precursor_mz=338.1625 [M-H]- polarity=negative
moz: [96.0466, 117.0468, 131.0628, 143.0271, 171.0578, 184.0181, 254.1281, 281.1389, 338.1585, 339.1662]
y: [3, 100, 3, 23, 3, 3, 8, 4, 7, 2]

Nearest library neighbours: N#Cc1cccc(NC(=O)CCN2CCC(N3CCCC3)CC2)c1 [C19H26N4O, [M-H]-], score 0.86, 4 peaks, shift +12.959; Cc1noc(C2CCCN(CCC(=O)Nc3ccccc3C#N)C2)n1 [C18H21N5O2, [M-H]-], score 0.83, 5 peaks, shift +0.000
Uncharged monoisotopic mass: 339.1695
Which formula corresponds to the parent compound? C18H21N5O2
Mass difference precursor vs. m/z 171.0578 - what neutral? C8H13N3O
Structure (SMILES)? C(CN1CCC(c2nc(C)no2)CC1)C(=O)Nc1ccccc1C#N
Which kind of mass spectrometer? Bruker timsTOF Pro 2
Energy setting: 40 eV
CCS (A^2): 189.6
